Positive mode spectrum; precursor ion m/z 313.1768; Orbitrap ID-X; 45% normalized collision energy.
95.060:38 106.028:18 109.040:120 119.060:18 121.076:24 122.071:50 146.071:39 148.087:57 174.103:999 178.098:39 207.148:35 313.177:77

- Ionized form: [M+H]+
- What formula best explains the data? C16H20N6O
- Which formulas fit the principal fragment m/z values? 174.103 C10H12N3+; 148.087 C8H10N3+; 146.071 C8H8N3+; 122.071 C6H8N3+; 109.040 C5H5N2O+
- Structure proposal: CN(C(=O)c1ccnn1C)C1CN(c2cc3c(nn2)CCC3)C1
